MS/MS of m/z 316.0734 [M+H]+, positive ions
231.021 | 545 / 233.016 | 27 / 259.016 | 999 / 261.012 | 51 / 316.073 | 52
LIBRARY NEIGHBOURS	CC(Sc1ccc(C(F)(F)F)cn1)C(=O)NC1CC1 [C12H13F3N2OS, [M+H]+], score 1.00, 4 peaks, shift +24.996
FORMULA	C13H12F3N3OS
GROUPS	amide, nitrile, thioether, pyridine, trifluoromethyl
SMILES	Cc1cc(C(F)(F)F)c(C#N)c(SCC(=O)NC2CC2)n1
INSTRUMENT	Bruker timsTOF Pro 2
COLLISION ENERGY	20 eV
CCS	168.2
